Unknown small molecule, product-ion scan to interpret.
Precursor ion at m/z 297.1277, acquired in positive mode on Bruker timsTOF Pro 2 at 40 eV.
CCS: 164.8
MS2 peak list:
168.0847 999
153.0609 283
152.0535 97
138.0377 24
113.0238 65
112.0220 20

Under [M+H]+, neutral M equals 297.1277 - 1.0073 = 296.1204 Da.
Formula: C14H20N2O3S, +3.2 ppm, RDBE 6 (one of 33 candidates at 10 ppm).
How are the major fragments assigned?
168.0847 C9H14NS+, loss of C5H7NO3
153.0609 C8H11NS+, loss of C6H10NO3
152.0535 C8H10NS+, loss of C6H11NO3
113.0238 C5H5O3+, loss of C9H16N2S
Proposed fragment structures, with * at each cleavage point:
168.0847 *C(C)c1nc(C(C)(C)C)cs1
113.0238 *C(=O)C1CC1C(=O)O
Pretty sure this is 2-{[1-(4-tert-butyl-1,3-thiazol-2-yl)ethyl]carbamoyl}cyclopropane-1-carboxylic acid, C14H20N2O3S, SMILES CC(NC(=O)C1CC1C(=O)O)c1nc(C(C)(C)C)cs1.
